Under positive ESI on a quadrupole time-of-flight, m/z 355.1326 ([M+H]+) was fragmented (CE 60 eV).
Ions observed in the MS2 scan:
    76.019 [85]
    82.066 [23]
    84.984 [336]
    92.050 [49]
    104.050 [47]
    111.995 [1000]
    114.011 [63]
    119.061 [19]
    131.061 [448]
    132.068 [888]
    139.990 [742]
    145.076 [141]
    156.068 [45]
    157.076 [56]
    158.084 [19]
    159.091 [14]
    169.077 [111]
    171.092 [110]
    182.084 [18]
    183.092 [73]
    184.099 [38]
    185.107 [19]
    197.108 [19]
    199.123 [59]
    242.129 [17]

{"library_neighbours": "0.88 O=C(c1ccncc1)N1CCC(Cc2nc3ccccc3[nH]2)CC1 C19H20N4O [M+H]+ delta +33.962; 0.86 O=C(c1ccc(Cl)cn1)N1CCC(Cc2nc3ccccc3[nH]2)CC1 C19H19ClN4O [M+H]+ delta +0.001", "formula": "C19H19ClN4O", "fragments": "171.092 C11H11N2+; 169.077 C11H9N2+; 145.076 C9H9N2+; 139.990 C6H3ClNO+; 132.068 C8H8N2+; 131.061 C8H7N2+; 111.995 C5H3ClN+; 76.019 C5H2N+", "smiles": "O=C(c1ccncc1Cl)N1CCC(Cc2nc3ccccc3[nH]2)CC1"}
